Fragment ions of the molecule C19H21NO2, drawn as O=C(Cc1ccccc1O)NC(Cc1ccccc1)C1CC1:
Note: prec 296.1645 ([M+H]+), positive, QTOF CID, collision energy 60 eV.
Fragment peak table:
65.0389: 5% "C5H5+"; 77.0386: 29% "C6H5+"; 79.0542: 16% "C6H7+"; 91.0546: 100% "C7H7+"; 103.0545: 7% "C8H7+"; 105.0702: 6% "C8H9+"; 107.0496: 25% "C7H7O+"; 115.0546: 14% "C9H7+"
117.0702: 9% "C9H9+"; 120.0810: 4% "C8H10N+"; 128.0622: 3% "C10H8+"; 129.0700: 6% "C10H9+"; 130.0776: 5% "C10H10+"
Ion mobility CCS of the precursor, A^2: 168.4
